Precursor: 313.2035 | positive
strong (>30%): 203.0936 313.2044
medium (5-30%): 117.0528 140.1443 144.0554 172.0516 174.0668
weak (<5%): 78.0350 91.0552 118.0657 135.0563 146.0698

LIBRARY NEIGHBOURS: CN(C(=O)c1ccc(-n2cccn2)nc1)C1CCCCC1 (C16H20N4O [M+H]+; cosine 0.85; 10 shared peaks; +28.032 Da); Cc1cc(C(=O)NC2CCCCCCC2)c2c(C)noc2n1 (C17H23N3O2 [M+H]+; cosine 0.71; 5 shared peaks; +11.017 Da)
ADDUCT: [M+H]+
CANDIDATE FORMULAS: C17H29ClN2O (-2.0 ppm), C18H24N4O (+3.9 ppm), C15H28N4OS (-6.9 ppm), C13H24F4N4 (+8.1 ppm); 18 CHNOPSFCl formulas within 10 ppm
FORMULA: C18H24N4O
PRECURSOR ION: C18H25N4O+
GROUPS: amide, pyridine, pyrazole, long alkyl chain
SMILES: CN(C(=O)c1ccc(-n2cccn2)nc1)C1CCCCCCC1
INSTRUMENT: Bruker timsTOF Pro 2
COLLISION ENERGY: stepped 20/40/60 eV
